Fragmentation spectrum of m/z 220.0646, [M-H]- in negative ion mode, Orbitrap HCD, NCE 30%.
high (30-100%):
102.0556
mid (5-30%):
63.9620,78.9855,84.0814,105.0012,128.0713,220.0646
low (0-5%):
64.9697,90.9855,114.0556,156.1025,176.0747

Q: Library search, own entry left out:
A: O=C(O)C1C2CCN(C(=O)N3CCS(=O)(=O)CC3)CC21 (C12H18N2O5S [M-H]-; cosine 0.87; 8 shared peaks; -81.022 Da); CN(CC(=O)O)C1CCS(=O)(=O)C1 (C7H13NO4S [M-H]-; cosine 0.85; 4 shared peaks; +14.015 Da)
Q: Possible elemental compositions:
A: C11H12ClN3 (-0.4 ppm), C8H15NO4S (-1.4 ppm), C6H9F2N5O2 (-2.5 ppm), C9H8FN5O (+2.7 ppm), C9H16FNS2 (+4.8 ppm); 6 CHNOPSFCl formulas within 5 ppm
Q: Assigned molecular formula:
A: C8H15NO4S
Q: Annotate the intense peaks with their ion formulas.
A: 128.0713 C6H10NO2-; 102.0556 C4H8NO2-; 63.9620 O2S-
Q: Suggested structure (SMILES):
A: CC(C)(C(=O)O)N1CCS(=O)(=O)CC1
